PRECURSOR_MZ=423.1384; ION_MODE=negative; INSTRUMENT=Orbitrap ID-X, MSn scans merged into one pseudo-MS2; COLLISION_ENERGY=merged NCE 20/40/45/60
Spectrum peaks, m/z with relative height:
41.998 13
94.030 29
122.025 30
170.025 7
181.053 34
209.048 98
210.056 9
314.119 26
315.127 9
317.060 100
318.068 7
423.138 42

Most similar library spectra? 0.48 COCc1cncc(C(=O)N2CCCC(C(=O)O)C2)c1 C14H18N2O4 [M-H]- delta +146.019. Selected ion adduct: [M-H]-. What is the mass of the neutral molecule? 424.1457. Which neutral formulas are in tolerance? C23H24N2O4S (0.0 ppm), C17H25N6O3PS (+2.4 ppm), C20H22F6O3 (-3.9 ppm), C14H23F3N8S2 (+4.1 ppm), C22H29ClO4S (-4.3 ppm); 108 CHNOPSFCl formulas within 5 ppm. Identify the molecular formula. C23H24N2O4S. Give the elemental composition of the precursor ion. C23H23N2O4S-. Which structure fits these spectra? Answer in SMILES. CN(C)S(=O)(=O)c1ccc(NC(=O)c2ccc(OCCc3ccccc3)cc2)cc1.
